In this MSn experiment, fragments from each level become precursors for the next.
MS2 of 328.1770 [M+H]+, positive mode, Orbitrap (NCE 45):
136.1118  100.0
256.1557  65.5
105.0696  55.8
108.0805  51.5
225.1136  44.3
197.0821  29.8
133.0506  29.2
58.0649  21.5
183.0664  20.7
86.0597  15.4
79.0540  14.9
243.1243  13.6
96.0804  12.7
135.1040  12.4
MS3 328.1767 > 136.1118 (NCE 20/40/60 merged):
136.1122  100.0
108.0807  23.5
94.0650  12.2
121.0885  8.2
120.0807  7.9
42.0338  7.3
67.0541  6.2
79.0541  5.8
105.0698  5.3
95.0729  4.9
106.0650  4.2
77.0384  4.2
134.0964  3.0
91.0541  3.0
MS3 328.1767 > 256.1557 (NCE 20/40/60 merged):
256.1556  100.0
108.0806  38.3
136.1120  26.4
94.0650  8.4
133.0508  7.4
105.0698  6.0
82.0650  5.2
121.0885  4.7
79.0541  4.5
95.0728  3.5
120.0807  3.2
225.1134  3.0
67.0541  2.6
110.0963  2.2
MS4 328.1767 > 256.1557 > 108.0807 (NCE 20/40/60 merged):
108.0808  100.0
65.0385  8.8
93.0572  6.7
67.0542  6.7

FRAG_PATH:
C17H22N5O2+ -(C8H8N4O2)-> C9H14N+
C17H22N5O2+ -(C3H4O2)-> C14H18N5+ -(C7H8N4)-> C7H10N+
- Anyone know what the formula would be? C17H21N5O2
- Connectivity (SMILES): CC1OC2(CC3CCC(C2)N3c2nccnc2C#N)CN(C)C1=O
